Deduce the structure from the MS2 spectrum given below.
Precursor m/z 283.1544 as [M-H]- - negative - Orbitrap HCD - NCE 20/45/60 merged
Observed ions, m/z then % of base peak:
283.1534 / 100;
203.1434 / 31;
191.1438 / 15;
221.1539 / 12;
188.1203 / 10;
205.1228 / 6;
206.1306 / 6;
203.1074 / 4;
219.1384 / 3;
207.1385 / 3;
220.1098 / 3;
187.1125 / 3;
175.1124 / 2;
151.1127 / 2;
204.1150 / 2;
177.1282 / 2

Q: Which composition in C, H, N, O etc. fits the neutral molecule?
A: C15H24O5
Q: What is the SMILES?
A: OC1(C(=O)O)C(CO)=CC(O)C2C(C)(C)CCCC21C
